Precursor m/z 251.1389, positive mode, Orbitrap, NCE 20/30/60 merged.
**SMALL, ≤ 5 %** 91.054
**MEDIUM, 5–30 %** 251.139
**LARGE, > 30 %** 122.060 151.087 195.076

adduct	[M+H]+
neutral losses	C4H8 (butene) to 195.076, C5H8O2 (C5H8O2 (Boc group as isobutene + CO2)) to 151.087
formula	C13H18N2O3
smiles	C(C)(C)(C)OC(=O)N1CCc2[nH]c(=O)ccc2C1
